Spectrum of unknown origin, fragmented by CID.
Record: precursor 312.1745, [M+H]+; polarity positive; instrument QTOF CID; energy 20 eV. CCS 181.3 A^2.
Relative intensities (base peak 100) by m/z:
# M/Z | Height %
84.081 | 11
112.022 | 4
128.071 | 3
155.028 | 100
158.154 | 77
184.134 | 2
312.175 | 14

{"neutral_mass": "311.1667", "precursor_ion": "C15H26N3O2S+", "fragments": "158.154 C9H20NO+; 155.028 C6H7N2OS+; 84.081 C5H10N+", "diagnostic_ions": "84.081 = tetrahydropyridinium (piperidine type)", "formula": "C15H25N3O2S", "rdbe": "5", "groups": "urea, piperidine, thiazole", "smiles": "CC(C)COC1CCN(C(=O)NCCc2nccs2)CC1"}
